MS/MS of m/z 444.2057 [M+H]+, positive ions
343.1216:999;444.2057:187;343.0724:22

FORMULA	C22H29N5O3S
FRAGMENTS	343.1216 C17H19N4O2S+
RDBE	11
SMILES	O=C(CSc1cc(N2CCN(c3cccc(OC)c3)CC2)ncn1)NCC1CCCO1
NAME	2-({6-[4-(3-METHOXYPHENYL)PIPERAZIN-1-YL]PYRIMIDIN-4-YL}SULFANYL)-N-[(OXOLAN-2-YL)METHYL]ACETAMIDE
INSTRUMENT	Orbitrap ID-X
COLLISION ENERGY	NCE 20%
